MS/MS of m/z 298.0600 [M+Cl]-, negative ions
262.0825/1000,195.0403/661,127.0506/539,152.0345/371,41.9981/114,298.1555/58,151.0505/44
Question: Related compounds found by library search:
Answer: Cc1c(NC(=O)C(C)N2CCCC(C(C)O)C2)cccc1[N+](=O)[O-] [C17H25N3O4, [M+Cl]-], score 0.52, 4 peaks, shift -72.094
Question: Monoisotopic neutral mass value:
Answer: 263.0906
Question: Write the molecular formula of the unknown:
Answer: C12H13N3O4
Question: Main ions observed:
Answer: 262.0825 C12H12N3O4-, 127.0506 C5H7N2O2-, 41.9981 CNO-
Question: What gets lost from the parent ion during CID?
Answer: ClH (hydrogen chloride) to 262.0825
Question: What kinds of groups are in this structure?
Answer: amide, imide
Question: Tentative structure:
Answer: O=C1CCC(NC(=O)c2conc2C2CC2)C(=O)N1
Question: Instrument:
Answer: Orbitrap ID-X
Question: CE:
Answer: NCE 20
